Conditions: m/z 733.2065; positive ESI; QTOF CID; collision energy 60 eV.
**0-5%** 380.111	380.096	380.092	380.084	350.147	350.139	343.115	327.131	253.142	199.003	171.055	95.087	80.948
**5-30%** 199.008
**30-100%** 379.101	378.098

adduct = [2M+Na]+
formula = C16H21NO6S
fragments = 378.098 C16H21NNaO6S+; 199.003 C6H8NaO4S+
smiles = O=S(=O)(NC1CC(O)C12CCOCC2)c1cccc2c1OCCO2
